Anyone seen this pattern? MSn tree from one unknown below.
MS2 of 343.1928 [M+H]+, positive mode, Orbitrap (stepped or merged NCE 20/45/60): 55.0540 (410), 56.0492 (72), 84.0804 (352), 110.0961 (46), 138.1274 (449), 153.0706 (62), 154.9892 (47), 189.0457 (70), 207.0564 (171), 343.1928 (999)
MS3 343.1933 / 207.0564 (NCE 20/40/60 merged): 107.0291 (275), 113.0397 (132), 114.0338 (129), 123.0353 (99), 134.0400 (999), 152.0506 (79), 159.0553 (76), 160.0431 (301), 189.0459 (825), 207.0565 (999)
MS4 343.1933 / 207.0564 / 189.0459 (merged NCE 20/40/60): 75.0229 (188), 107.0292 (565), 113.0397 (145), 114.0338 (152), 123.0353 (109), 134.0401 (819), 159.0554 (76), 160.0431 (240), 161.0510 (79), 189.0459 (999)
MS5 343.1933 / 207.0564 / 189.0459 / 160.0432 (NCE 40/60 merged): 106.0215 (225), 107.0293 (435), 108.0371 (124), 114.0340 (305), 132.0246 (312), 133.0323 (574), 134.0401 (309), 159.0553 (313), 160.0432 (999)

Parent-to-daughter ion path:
C19H24FN4O+, minus C6H17FN2 gives C13H7N2O+, minus H2O gives C13H5N2+
FORMULA: C19H23FN4O
SMILES: O=C(NC1CCN(CC2CC2)CC1)c1ccn(-c2ccc(F)cc2)n1
